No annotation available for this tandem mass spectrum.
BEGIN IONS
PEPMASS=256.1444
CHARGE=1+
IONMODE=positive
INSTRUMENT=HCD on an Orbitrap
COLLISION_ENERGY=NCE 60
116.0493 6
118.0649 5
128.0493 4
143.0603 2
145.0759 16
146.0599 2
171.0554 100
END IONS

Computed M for [M+H]+: 256.1444 - 1.0073 = 255.1371
Mass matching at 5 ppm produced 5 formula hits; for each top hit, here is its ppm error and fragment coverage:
C15H17N3O -0.2 ppm, 100%
C7H19ClFN7 -1.3 ppm, 77%
C12H18FN3O2 -4.6 ppm, 4%
Fragments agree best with C15H17N3O, which has 9 rings plus double bonds and a -0.2 ppm error.
Can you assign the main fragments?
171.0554 C10H7N2O+, loss of C5H11N
145.0759 C9H9N2+, loss of C6H9NO
128.0493 C9H6N+, loss of C6H12N2O
Taken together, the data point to O=C(Nc1cnc2ccccc2c1)NC1CCCC1 (C15H17N3O).
